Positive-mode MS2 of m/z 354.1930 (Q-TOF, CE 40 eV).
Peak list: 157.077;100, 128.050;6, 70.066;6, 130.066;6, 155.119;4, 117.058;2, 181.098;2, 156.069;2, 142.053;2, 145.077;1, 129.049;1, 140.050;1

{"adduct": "[M+H]+", "neutral_mass": "353.1852", "precursor_ion": "C19H24N5O2+", "fragments": "157.077 C10H9N2+; 128.050 C9H6N+; 70.066 C4H8N+", "diagnostic_ions": "70.066 = pyrrolinium (proline/pyrrolidine immonium)", "formula": "C19H23N5O2", "rdbe": "11", "groups": "amide, urea, benzene ring, pyrrolidine, pyrazole", "smiles": "C1(C(=O)NC2CC2)CCCN1C(=O)NCc1cnn(-c2ccccc2)c1"}
